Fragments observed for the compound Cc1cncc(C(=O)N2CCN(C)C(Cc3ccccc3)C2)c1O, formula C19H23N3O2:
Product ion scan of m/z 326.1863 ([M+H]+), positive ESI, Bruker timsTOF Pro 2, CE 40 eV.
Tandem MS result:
m/z  norm. int. [%]
91.0549  10
92.0503  6
108.0449  4
115.0546  5
117.0704  23
134.0966  6
135.0556  15
136.0397  100
148.1121  4
179.0817  43
191.1544  25
193.0973  45
308.1762  18
CCS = 178.5
